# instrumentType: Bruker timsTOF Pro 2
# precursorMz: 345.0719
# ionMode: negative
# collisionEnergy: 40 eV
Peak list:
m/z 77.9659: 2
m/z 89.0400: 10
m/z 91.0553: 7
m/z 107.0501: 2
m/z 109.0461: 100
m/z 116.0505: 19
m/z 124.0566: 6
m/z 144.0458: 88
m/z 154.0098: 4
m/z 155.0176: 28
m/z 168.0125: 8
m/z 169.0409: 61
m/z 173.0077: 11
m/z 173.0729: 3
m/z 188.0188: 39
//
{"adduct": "[M-H]-", "candidate_formulas": "C17H15FN2O3S (+1.3 ppm), C11H18Cl2F2N4O2 (+4.9 ppm), C14H19O8P (-7.4 ppm), C14H17Cl2FN4O (+8.2 ppm); 113 CHNOPSFCl formulas within 10 ppm", "formula": "C17H15FN2O3S", "fragments": "188.0188 C7H7FNO2S-, 173.0077 C7H6FO2S-, 168.0125 C7H6NO2S-, 155.0176 C7H7O2S-, 144.0458 C9H6NO-, 116.0505 C8H6N-, 109.0461 C7H6F-, 89.0400 C7H5-", "rdbe": "11", "groups": "sulfonamide; benzene ring; pyridine; aryl fluoride", "smiles": "Cc1ccc(F)c(S(=O)(=O)NCc2cc(=O)[nH]c3ccccc23)c1", "name": "2-fluoro-5-methyl-N-[(2-oxo-1,2-dihydroquinolin-4-yl)methyl]benzene-1-sulfonamide"}
